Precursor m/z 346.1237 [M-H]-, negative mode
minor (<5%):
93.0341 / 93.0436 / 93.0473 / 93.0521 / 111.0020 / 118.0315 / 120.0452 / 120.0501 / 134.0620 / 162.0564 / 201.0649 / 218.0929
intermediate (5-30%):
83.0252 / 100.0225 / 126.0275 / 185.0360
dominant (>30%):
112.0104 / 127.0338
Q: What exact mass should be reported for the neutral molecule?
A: 347.1304
Q: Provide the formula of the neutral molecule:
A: C17H21N3O3S
Q: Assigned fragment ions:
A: 127.0338 C5H7N2S-; 126.0275 C5H6N2S-; 112.0104 C4H4N2S-
Q: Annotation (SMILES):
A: COc1ccc(C(CC(=O)Nc2nc(C)c(C)s2)NC(C)=O)cc1
Q: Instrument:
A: Bruker timsTOF Pro 2
Q: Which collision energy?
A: 60 eV
Q: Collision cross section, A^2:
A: 189.7
